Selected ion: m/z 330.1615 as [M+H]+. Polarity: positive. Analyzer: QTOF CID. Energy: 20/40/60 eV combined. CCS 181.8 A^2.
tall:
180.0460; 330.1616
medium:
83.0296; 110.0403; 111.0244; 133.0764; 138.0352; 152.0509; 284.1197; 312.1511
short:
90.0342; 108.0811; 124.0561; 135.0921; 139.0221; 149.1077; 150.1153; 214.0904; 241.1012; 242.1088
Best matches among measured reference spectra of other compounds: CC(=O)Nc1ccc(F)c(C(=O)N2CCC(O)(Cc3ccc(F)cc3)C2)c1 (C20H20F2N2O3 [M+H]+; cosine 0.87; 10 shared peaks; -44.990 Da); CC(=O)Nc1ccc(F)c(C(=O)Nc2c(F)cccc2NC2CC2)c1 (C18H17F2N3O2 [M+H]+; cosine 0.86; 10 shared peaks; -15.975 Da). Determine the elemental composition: C18H20FN3O2. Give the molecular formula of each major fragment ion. 312.1511 C18H19FN3O+; 284.1197 C16H15FN3O+; 180.0460 C9H7FNO2+; 133.0764 C8H9N2+; 110.0403 C6H5FN+. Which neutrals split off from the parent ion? H2O (water) to 312.1511. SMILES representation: CCNc1cc(C)ccc1NC(=O)c1cc(NC(C)=O)ccc1F.
